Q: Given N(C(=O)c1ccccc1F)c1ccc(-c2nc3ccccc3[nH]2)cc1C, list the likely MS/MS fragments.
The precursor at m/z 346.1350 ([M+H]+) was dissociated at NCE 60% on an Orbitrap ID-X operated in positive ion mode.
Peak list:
Product m/z	Abund
65.0384	0.02
92.0492	0.14
123.0238	0.32
182.0837	0.03
197.1072	0.13
206.0836	0.02
207.0915	0.07
210.0787	0.03
222.1026	0.10
223.1104	0.36
225.1022	1.00
250.0973	0.03
346.1346	0.14
